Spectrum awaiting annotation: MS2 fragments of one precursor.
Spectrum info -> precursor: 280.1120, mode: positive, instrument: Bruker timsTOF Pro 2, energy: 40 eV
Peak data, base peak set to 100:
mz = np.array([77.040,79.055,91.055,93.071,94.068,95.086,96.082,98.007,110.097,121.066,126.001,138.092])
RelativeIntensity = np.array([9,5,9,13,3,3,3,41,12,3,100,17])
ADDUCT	[M+H]+
PRECURSOR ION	C13H18N3O2S+
FORMULA	C13H17N3O2S
GROUPS	amide; lactam
SMILES	O=C1CCC(NC(=O)c2cc(C)sn2)C(C2CC2)N1
